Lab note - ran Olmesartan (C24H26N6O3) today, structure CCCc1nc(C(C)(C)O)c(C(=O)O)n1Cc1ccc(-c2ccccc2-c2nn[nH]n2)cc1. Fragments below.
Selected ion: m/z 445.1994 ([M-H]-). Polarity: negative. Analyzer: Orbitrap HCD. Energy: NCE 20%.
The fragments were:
strong (>30%): 445.198 [C24H25N6O3-] 401.208 [C23H25N6O-] 167.119 [C9H15N2O-]
medium (5-30%): 383.198 [C23H23N6-] 373.202 343.167 [C20H19N6-] 149.108 [C9H13N2-]
weak (<5%): 315.160 109.077 [C6H9N2-]
